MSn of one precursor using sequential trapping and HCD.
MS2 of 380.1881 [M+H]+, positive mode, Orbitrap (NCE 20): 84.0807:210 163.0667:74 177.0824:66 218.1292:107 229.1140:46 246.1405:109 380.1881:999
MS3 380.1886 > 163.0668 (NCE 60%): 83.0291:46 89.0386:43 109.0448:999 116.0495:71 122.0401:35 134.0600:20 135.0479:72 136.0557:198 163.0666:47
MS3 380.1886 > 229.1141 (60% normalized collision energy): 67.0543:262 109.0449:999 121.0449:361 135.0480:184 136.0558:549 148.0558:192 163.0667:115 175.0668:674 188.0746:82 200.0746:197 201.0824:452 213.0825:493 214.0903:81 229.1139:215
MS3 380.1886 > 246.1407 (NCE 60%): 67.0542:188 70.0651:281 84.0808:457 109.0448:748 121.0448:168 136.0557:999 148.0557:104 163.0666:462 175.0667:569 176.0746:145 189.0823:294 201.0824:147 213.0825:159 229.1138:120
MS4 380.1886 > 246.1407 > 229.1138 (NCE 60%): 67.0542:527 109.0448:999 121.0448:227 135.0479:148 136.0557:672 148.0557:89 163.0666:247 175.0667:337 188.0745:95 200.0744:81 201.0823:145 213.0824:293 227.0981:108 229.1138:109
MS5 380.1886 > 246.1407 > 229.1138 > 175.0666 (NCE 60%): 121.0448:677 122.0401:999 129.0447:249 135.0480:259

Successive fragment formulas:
C21H23FN5O+ -(C12H15N3O)-> C9H8FN2+
C21H23FN5O+ -(C7H9N3O)-> C14H14FN2+
C21H23FN5O+ -(C7H6N2O)-> C14H17FN3+ -(H3N)-> C14H14FN2+ -(C4H6)-> C10H8FN2+
- Provide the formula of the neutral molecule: C21H22FN5O
- Assigned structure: O=C(CCc1cncnc1)N1CCCCC1c1ncc(-c2cccc(F)c2)[nH]1
